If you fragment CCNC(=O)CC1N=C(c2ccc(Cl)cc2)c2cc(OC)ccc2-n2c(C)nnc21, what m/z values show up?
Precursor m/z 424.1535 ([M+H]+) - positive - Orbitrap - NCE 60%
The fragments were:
mz_values = [109.051, 137.015, 201.090, 235.087, 242.061, 253.030, 268.053, 269.048, 270.068, 285.080, 295.073, 302.117, 310.075, 311.083, 323.068, 337.086]
intensity_values = [0.31, 0.27, 0.18, 0.12, 0.24, 0.13, 0.16, 0.80, 0.34, 0.57, 0.48, 0.29, 0.60, 0.48, 0.15, 1.00]
ann = ["", "", "", "", "", "", "C16H11ClNO+", "", "C16H13ClNO+", "C16H14ClN2O+", "C16H12ClN4+", "C15H17ClN5+", "C17H13ClN3O+", "", "C17H12ClN4O+", "C18H14ClN4O+"]
